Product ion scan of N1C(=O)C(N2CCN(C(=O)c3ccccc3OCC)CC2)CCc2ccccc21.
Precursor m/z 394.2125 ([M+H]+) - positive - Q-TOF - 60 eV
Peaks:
**tall, over 30%** 121.0289 [C7H5O2+], 121.0652 [C8H9O+]
**medium, 5 to 30%** 77.0386 [C6H5+], 91.0547 [C7H7+], 93.0338 [C6H5O+], 93.0703 [C7H9+], 103.0545 [C8H7+], 131.0498 [C9H7O+]
**short, up to 5%** 65.0383 [C5H5+], 106.0657 [C7H8N+], 149.0598 [C9H9O2+]
